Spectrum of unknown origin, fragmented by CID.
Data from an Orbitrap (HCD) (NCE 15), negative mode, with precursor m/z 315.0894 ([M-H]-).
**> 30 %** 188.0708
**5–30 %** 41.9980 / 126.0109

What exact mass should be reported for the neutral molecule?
316.0979
Precursor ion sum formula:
C17H16ClN2O2-
Composition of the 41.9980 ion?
CNO-
What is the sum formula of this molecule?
C17H17ClN2O2
SMILES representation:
O=C(NCC1(O)CCc2ccccc21)Nc1ccccc1Cl
